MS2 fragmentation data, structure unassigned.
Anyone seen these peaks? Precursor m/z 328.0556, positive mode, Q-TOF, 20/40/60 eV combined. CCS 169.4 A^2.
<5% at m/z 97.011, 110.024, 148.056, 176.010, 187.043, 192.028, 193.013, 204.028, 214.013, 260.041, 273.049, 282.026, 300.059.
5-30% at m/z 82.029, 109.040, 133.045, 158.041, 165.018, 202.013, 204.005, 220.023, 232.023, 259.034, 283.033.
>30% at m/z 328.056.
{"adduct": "[M+H]+", "precursor_ion": "C16H11FN3O2S+", "formula": "C16H10FN3O2S", "smiles": "O=c1[nH]c(Cc2ccon2)nc2scc(-c3ccc(F)cc3)c12"}
